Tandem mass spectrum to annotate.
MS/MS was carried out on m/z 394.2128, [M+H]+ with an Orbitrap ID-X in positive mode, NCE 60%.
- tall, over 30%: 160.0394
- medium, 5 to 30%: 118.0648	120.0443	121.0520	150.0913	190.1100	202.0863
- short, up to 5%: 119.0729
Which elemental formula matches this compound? C23H27N3O3. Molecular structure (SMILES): c1ccc(OC)c(N2CCN(CCCCN3C(=O)c4ccccc4C3=O)CC2)c1.
